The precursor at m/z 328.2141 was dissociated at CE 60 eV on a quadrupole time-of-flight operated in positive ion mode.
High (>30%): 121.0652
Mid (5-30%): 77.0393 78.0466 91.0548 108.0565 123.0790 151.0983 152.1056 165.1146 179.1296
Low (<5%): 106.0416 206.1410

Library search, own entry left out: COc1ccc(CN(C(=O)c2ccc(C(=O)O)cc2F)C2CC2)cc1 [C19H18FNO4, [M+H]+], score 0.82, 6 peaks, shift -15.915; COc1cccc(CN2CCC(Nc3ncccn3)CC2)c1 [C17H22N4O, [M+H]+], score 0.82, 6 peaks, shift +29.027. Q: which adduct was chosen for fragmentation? [M+H]+. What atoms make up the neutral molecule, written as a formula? C18H25N5O. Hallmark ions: 121.0652 = methoxybenzyl, 91.0548 = benzyl/tropylium, 77.0393 = phenyl. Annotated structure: COc1ccc(CN2CCN(c3ccnc(N(C)C)n3)CC2)cc1.
